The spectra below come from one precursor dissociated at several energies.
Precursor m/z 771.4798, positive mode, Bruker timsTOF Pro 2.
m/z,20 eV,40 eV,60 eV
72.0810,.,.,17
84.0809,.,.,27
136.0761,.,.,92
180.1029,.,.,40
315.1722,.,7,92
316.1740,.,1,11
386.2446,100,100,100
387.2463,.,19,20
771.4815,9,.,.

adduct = [2M+H]+
formula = C22H31N3O3
smiles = COc1ccccc1N1CC(C(=O)N2CCC(C)(N3CCCC3)CC2)CC1=O
